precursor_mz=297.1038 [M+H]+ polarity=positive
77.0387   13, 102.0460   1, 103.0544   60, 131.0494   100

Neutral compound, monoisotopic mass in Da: 296.0961. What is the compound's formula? C17H13FN2O2. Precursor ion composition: C17H14FN2O2+. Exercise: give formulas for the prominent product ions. 131.0494 C9H7O+; 103.0544 C8H7+; 77.0387 C6H5+. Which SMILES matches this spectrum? C=Cc1ccc(C(=O)N2CC(=O)Nc3c(F)cccc32)cc1. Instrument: Bruker timsTOF Pro 2. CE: 40 eV. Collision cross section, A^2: 166.2.
